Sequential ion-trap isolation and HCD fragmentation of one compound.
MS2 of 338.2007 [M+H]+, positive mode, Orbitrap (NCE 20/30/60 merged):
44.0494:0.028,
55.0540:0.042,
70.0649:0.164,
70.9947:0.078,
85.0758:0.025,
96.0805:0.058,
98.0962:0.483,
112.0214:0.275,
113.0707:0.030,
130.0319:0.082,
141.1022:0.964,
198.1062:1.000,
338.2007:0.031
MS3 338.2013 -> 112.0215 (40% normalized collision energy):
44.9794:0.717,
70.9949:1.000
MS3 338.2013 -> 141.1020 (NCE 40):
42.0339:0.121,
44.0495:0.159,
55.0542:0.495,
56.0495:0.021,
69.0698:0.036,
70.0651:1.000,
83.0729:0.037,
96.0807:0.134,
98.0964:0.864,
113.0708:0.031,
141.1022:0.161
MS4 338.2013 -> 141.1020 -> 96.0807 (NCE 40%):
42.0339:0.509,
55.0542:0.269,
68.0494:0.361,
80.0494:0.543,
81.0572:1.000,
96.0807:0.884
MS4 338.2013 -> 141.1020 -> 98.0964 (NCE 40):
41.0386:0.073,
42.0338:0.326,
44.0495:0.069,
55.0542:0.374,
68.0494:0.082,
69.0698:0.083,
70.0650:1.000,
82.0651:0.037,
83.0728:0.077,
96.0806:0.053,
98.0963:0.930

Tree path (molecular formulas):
C16H28N5OS+ -(C11H22N4O)-> C5H6NS+
C16H28N5OS+ -(C9H15N3S)-> C7H13N2O+ -(CH3NO)-> C6H10N+
C16H28N5OS+ -(C9H15N3S)-> C7H13N2O+ -(CHNO)-> C6H12N+
FORMULA	C16H27N5OS
SMILES	C(c1csc(C)n1)N1CCN(C(=O)NC2CCN(C)CC2)CC1
